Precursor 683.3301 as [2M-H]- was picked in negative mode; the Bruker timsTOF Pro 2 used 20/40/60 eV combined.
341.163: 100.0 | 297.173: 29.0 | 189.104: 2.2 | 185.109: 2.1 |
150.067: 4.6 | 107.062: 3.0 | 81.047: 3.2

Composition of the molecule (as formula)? C18H22N4O3
Which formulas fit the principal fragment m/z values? 341.163 C18H21N4O3-; 297.173 C17H21N4O-; 150.067 C7H8N3O-; 81.047 C4H5N2-
Compute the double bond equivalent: 10
Assigned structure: Cc1ccc(N2CCN(C(=O)c3cc(C(=O)O)nn3C)CC2)c(C)c1
